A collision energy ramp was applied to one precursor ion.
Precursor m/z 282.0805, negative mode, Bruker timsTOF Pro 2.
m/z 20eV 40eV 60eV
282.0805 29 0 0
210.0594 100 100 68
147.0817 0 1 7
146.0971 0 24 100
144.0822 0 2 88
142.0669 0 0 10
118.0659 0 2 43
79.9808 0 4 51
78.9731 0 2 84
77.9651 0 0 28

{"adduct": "[M-H]-", "formula": "C13H17NO4S", "smiles": "O=C(O)CCNS(=O)(=O)c1ccc2c(c1)CCCC2", "name": "3-(5,6,7,8-tetrahydronaphthalene-2-sulfonamido)propanoic acid"}
